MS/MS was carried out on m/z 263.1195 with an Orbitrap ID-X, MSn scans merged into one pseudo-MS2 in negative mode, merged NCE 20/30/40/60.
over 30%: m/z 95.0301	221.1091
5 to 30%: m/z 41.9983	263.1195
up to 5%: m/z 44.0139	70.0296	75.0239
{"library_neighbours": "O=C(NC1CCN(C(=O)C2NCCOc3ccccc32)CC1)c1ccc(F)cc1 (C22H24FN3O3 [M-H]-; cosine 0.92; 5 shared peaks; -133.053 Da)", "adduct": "[M-H]-", "neutral_mass": "264.1274", "candidate_formulas": "C14H17FN2O2 (-2.4 ppm), C9H17F5N2O (+2.5 ppm), C7H17FN8S (-5.0 ppm); 9 CHNOPSFCl formulas within 5 ppm", "formula": "C14H17FN2O2", "diagnostic_ions": "41.9983 = cyanate", "smiles": "CC(=O)N1CCC(NC(=O)c2ccc(F)cc2)CC1"}
